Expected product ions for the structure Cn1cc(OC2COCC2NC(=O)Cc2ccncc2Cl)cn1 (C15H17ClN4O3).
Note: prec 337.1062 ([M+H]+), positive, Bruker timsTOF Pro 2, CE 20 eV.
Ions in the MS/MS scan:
major | 167.0820,337.1067
moderate | 128.0266,149.0712,154.0058,171.0326,184.1087,319.0963
Ion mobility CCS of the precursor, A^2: 171.0
